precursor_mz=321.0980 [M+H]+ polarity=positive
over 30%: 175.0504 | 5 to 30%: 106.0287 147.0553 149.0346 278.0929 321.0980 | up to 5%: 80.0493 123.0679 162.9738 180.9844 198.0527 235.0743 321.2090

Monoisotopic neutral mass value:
320.0909
Top-ranked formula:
C17H12N4O3
What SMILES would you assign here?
n1c(-c2ccc(OC)cc2)noc1-c1cc(-c2cccnc2)on1
Instrument:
Orbitrap ID-X
Which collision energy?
NCE 20
